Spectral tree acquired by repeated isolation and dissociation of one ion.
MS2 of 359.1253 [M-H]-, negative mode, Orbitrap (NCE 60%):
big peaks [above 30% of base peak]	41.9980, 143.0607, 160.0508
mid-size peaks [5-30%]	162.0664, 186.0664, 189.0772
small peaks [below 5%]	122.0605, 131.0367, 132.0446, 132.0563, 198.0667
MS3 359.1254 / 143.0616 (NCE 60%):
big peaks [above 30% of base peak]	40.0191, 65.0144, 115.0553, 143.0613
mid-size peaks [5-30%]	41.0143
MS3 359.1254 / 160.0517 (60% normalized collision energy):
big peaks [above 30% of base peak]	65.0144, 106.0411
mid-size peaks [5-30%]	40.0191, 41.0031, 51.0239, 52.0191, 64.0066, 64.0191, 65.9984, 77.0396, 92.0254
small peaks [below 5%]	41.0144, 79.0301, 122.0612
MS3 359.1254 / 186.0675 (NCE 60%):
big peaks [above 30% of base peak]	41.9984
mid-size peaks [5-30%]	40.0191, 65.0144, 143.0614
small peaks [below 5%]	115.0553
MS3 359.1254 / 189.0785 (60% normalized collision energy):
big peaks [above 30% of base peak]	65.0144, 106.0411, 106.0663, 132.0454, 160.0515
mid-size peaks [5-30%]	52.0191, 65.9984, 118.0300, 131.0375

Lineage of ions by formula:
C19H15N6O2-, minus C10H8N4O2 gives C9H7N2-
C19H15N6O2-, minus C11H9N3O gives C8H6N3O-
C19H15N6O2-, minus C9H7N3O gives C10H8N3O-
C19H15N6O2-, minus C10H6N2O gives C9H9N4O-
Formula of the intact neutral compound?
C19H16N6O2
Predicted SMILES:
c1(-c2ccccc2)cc(C(=O)N2CCc3nc4cc[nH]n4c(=O)c3C2)[nH]n1
